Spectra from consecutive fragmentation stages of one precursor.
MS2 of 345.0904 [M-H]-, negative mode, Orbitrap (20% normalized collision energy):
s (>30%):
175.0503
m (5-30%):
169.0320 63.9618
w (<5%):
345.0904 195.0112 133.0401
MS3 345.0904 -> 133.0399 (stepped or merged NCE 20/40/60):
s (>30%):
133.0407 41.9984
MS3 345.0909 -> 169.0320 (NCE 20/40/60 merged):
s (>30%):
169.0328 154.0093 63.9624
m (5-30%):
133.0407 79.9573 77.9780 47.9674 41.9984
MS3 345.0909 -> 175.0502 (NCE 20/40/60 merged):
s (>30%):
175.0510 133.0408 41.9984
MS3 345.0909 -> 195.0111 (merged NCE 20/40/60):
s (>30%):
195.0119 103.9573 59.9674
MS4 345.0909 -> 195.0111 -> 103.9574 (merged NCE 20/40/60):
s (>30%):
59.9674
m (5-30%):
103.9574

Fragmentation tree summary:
C17H17N2O4S- -(C10H12O3S)-> C7H5N2O-
C17H17N2O4S- -(C9H8N2O2)-> C8H9O2S-
C17H17N2O4S- -(C8H10O2S)-> C9H7N2O2-
C17H17N2O4S- -(C8H10N2O)-> C9H7O3S- -(C7H7)-> C2O3S-
1. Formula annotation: C17H18N2O4S
2. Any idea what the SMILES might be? CC(=O)Nc1cccc(NC(=O)CS(=O)(=O)Cc2ccccc2)c1
